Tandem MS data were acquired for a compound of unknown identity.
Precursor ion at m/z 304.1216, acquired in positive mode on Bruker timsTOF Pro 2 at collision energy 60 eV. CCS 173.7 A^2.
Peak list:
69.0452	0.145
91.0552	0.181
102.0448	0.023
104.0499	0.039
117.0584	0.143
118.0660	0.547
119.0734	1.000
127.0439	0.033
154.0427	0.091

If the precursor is [M+H]+, then M = 304.1216 - 1.0073 = 303.1143 Da.
Taking C16H18ClN3O from the 39 candidates at 10 ppm (+1.6 ppm error, RDBE 9).
Annotated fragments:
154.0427 C8H9ClN+, loss of C8H10N2O
119.0734 C8H9N+, loss of C8H10ClN2O
118.0660 C8H8N+, loss of C8H11ClN2O
117.0584 C8H7N+, loss of C8H12ClN2O
104.0499 C7H6N+, loss of C9H13ClN2O
91.0552 C7H7+, loss of C9H12ClN3O; benzyl/tropylium
69.0452 C3H5N2+, loss of C13H14ClNO
Structural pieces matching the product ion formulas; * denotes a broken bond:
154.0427 *NCC(*)c1ccc(Cl)cc1
69.0452 *n1ccnc1
Verdict: C=CCCC(=O)NCC(c1ccc(Cl)cc1)n1ccnc1 (formula C16H18ClN3O).
